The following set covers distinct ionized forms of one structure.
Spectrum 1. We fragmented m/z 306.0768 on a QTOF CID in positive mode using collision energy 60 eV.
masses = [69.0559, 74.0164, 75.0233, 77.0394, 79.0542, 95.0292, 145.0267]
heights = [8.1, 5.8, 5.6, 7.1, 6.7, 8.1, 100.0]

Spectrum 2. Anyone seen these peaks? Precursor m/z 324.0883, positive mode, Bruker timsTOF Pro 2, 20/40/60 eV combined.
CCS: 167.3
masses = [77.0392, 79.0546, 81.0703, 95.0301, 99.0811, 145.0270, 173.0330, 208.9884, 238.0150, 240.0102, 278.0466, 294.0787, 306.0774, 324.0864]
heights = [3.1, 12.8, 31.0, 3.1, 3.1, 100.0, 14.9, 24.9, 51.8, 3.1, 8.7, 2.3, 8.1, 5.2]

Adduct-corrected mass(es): 323.0801 from 306.0768 as [M+H-H2O]+; 323.0810 from 324.0883 as [M+H]+.
- Which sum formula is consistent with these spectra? C13H16F3NO3S
- For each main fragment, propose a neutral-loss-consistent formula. from the [M+H]+ precursor, 238.0150 C8H7F3NO2S+; 208.9884 C7H4F3O2S+; 145.0270 C7H4F3+; 81.0703 C6H9+; 79.0546 C6H7+
- What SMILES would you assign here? C(CC1CCCO1)NS(=O)(=O)c1ccc(C(F)(F)F)cc1
